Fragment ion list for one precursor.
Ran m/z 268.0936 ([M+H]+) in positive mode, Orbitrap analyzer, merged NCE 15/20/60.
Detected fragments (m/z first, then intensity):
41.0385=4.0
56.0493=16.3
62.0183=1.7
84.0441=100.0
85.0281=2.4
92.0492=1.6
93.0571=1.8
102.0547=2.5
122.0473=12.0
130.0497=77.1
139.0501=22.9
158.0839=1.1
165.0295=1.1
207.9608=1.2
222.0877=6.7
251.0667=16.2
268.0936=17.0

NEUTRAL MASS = 267.0855
PRECURSOR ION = C11H14N3O5+
FRAGMENTS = 251.0667 C11H11N2O5+, 222.0877 C10H12N3O3+, 139.0501 C6H7N2O2+, 130.0497 C5H8NO3+, 122.0473 C6H6N2O+, 84.0441 C4H6NO+, 56.0493 C3H6N+, 41.0385 C3H5+
NEUTRAL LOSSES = H3N (ammonia) to 251.0667; CH2O2 (formic acid (or H2O + CO)) to 222.0877; C5H7NO3 (pyroglutamic acid) to 139.0501
FORMULA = C11H13N3O5
RDBE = 7
CLASS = Organic acids and derivatives > Carboxylic acids and derivatives > Amino acids, peptides, and analogues
GROUPS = carboxylic acid; amide; primary amine; nitro; benzene ring
SMILES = NC(CCC(=O)Nc1ccc([N+](=O)[O-])cc1)C(=O)O
